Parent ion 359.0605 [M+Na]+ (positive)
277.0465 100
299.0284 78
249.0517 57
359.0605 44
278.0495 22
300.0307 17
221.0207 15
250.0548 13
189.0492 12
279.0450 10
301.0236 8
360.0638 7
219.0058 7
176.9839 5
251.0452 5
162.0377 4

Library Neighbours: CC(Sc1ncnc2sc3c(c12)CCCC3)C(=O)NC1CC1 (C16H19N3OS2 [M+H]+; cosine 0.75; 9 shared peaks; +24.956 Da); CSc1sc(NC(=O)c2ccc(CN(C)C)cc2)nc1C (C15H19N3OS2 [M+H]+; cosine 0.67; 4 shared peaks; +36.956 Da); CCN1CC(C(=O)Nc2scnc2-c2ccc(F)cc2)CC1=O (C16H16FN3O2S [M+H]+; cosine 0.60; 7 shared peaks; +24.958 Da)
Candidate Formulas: C11H12ClF3N6O (-0.1 ppm), C14H16N4O2S2 (-0.6 ppm), C7H13F4N6O3P (-3.0 ppm), C12H23Cl2FO3S (-4.8 ppm); 110 CHNOPSFCl formulas within 10 ppm
Formula: C14H16N4O2S2
Fragments: 299.0284 C13H12N2NaOS2+, 277.0465 C13H13N2OS2+, 249.0517 C12H13N2S2+
Smiles: CC(Sc1ncnc2sc3c(c12)CCCC3)C(=O)NC(N)=O
Instrument: Bruker timsTOF Pro 2
Collision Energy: 20/40/60 eV combined
Ccs: 191.4
